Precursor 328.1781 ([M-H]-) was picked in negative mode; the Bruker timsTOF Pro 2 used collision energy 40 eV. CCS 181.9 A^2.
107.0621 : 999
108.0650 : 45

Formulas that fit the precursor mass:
C17H23N5O2 (+0.6 ppm), C10H28FN7S2 (+6.7 ppm), C11H28ClN5O4 (+7.3 ppm), C10H28N5O5P (+7.8 ppm), C9H24FN7O5 (+9.4 ppm); 26 CHNOPSFCl formulas within 10 ppm
Molecular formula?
C17H23N5O2
Precursor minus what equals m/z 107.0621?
C11H15N3O2
Give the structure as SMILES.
CCn1cc(C2OCCCC2NC(=O)Nc2cnccc2C)cn1
